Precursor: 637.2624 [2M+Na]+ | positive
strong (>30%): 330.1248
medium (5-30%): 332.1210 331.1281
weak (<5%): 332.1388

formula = C15H21N3O2S
fragments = 330.1248 C15H21N3NaO2S+
instrument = Bruker timsTOF Pro 2
collision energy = 40 eV
ccs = 231.0
